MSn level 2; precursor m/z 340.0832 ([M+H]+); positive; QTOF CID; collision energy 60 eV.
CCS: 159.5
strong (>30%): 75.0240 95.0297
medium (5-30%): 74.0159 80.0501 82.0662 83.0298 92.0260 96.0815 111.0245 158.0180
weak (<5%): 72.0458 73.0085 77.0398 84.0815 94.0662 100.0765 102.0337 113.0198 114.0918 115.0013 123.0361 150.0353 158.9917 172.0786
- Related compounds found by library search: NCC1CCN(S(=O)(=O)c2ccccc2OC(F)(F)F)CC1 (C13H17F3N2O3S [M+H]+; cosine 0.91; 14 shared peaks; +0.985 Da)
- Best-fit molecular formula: C13H16F3NO4S
- Output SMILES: FC(F)(F)Oc1ccccc1S(=O)(=O)N1CC(C)C(CO)C1
